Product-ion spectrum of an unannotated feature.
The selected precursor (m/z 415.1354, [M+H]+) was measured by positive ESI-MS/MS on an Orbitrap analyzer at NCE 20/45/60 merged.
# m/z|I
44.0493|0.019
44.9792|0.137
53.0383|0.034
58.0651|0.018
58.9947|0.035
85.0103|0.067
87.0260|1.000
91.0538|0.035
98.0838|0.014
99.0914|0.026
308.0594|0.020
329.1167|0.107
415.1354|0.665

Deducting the [M+H]+ adduct from the precursor gives 415.1354 - 1.0073 = 414.1281 Da.
108 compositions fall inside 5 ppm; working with C18H26N2O5S2 (-0.5 ppm; RDBE 7).
Formulas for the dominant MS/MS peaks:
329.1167 C14H21N2O5S+, loss of C4H6S
91.0538 C7H7+, loss of C11H20N2O5S2
87.0260 C4H7S+, loss of C14H20N2O5S
85.0103 C4H5S+, loss of C14H22N2O5S
58.9947 C2H3S+, loss of C16H24N2O5S
53.0383 C4H5+, loss of C14H22N2O5S2
44.9792 CHS+, loss of C17H26N2O5S
Parts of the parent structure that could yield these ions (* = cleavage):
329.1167 *N1CCCN(S(=O)(=O)c2cc(C(=O)OC)ccc2OC)CC1
87.0260 *C1CCSC1
85.0103 *C1CCSC1
Record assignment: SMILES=COC(=O)c1ccc(OC)c(S(=O)(=O)N2CCCN(C3CCSC3)CC2)c1; formula=C18H26N2O5S2
